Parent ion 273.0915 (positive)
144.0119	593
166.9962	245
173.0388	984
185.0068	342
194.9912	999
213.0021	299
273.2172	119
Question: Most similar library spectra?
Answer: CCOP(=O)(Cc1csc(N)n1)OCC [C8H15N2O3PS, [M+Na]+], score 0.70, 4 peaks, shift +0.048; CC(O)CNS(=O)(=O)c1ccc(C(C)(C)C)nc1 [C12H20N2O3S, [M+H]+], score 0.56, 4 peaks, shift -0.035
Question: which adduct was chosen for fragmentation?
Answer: [M+H]+
Question: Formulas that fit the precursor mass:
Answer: C16H13FO3 (-2.4 ppm), C11H13F5O2 (+2.4 ppm), C11H16N2O4S (+4.2 ppm); 19 CHNOPSFCl formulas within 5 ppm
Question: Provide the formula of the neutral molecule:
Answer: C11H16N2O4S
Question: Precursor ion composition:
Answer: C11H17N2O4S+
Question: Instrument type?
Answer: Orbitrap ID-X
Question: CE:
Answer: 30% (normalized)
